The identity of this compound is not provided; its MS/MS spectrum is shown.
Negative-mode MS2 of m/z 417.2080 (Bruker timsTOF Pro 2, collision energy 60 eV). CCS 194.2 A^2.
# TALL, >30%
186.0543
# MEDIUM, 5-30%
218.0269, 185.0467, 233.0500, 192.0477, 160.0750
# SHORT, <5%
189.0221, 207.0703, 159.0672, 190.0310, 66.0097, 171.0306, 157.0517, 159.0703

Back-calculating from [M-H]-, 417.2080 + 1.0073 yields a neutral mass of 418.2153 Da.
Accurate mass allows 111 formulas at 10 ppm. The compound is C20H30N6O2S (+0.4 ppm, 9 rings plus double bonds).
Reading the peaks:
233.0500 C10H9N4OS-, loss of C10H20N2O
185.0467 C9H5N4O-, loss of C11H24N2OS
Which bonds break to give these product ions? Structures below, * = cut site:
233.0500 *C(=O)Cc1c(C)nc2nc(SC)nn2c1C
185.0467 *C(=O)Cc1c(C)nc2nc(*)nn2c1C
Our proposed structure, CCC1CN(C(=O)Cc2c(C)nc3nc(SC)nn3c2C)C(CC)CN1C(C)=O, matches the formula C20H30N6O2S.
